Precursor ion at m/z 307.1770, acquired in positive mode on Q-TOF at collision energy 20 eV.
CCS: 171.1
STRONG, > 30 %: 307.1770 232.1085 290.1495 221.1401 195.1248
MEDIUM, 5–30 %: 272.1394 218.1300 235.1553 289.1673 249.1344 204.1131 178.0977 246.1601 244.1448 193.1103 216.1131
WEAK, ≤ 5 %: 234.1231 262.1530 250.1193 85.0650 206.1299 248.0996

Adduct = [M+H]+
Formula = C15H22N4O3
Smiles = C=CCOC(C)C(=O)N1CCCC(c2cc(C(N)=O)[nH]n2)C1
